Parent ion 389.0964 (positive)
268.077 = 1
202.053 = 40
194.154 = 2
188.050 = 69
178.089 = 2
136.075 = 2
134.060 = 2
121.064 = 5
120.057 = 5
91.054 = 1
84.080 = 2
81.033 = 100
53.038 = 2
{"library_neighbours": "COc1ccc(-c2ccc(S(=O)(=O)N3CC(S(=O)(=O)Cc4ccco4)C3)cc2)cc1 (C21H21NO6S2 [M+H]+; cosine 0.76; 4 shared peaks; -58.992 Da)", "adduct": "[M+H]+", "neutral_mass": "388.0893", "candidate_formulas": "C9H21ClF3N4O5P (+0.3 ppm), C19H17FN2O4S (-0.5 ppm), C27H13FO2 (-2.1 ppm), C11H22Cl2F4N4S (+3.3 ppm); 97 CHNOPSFCl formulas within 5 ppm", "formula": "C19H17FN2O4S", "fragments": "202.053 C8H12NO3S+; 188.050 C11H7FNO+; 81.033 C5H5O+", "groups": "amide, sulfone, benzene ring, furan, aryl fluoride", "smiles": "c1[nH]c(C(=O)N2CC(S(=O)(=O)Cc3ccco3)C2)cc1-c1ccc(F)cc1", "instrument": "Orbitrap ID-X", "collision_energy": "NCE 30%"}
